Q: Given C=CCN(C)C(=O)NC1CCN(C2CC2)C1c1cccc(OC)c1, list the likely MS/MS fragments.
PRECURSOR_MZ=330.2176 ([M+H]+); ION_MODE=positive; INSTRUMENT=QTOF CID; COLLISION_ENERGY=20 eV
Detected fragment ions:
98.061 9 C5H8NO+
190.087 6 C11H12NO2+
216.139 34 C14H18NO+
259.145 81 C15H19N2O2+
261.160 7 C15H21N2O2+
273.161 4 C16H21N2O2+
330.218 100 C19H28N3O2+
